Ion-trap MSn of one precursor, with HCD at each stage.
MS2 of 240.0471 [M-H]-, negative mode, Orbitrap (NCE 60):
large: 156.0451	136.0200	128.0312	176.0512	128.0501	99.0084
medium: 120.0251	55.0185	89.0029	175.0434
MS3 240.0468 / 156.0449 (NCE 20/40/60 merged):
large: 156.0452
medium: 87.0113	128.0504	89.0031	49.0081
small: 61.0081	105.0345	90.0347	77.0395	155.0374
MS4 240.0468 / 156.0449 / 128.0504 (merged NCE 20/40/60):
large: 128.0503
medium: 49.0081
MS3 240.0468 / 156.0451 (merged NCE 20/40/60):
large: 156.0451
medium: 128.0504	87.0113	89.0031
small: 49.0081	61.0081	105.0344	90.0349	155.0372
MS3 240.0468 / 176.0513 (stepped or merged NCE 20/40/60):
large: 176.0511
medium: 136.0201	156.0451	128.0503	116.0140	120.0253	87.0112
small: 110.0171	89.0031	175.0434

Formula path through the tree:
C11H8F2NO3-, minus CH2F2O2 gives C10H6NO-, minus CO gives C9H6N-
C11H8F2NO3-, minus CHFO2 gives C10H7FNO-
Elemental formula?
C11H9F2NO3
Compound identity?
1-(2,4-difluorophenyl)-5-oxopyrrolidine-3-carboxylic acid
SMILES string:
O=C(O)C1CC(=O)N(c2ccc(F)cc2F)C1
